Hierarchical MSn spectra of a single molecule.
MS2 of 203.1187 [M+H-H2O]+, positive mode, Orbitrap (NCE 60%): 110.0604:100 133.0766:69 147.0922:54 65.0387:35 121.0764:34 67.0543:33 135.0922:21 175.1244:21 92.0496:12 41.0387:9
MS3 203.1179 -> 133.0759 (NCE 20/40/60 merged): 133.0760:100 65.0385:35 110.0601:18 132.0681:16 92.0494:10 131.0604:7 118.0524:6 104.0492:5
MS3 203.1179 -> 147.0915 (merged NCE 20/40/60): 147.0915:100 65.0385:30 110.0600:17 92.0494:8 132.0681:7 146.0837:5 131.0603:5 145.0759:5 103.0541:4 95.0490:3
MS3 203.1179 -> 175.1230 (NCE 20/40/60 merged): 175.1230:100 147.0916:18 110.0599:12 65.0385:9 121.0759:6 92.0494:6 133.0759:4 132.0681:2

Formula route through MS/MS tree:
C12H15N2O+ -(C4H6O)-> C8H9N2+
C12H15N2O+ -(C3H4O)-> C9H11N2+
C12H15N2O+ -(CO)-> C11H15N2+
Formula	C12H16N2O2
Smiles	C(=O)(O)C1CCCN(c2ccc(C)cn2)C1
Name	1-(5-METHYLPYRIDIN-2-YL)PIPERIDINE-3-CARBOXYLIC ACID
